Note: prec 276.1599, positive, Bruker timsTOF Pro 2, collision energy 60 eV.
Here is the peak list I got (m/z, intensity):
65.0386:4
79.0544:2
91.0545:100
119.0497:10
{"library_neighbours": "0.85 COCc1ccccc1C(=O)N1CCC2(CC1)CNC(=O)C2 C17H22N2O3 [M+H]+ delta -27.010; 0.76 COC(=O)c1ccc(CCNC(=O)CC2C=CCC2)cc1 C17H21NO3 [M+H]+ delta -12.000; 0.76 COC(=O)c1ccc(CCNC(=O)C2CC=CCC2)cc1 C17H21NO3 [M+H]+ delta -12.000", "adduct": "[M+H]+", "candidate_formulas": "C9H21N7OS (-0.7 ppm), C16H21NO3 (+1.7 ppm), C13H22FNO4 (-2.4 ppm), C14H18FN5 (-7.3 ppm), C9H18FN7O2 (+7.4 ppm); 9 CHNOPSFCl formulas within 10 ppm", "formula": "C16H21NO3", "precursor_ion": "C16H22NO3+", "fragments": "119.0497 C8H7O+, 91.0545 C7H7+, 65.0386 C5H5+", "name": "N-methyl-N-[(oxan-3-yl)methyl]-2,3-dihydro-1-benzofuran-3-carboxamide", "smiles": "N(C)(CC1CCCOC1)C(=O)C1COc2ccccc21"}
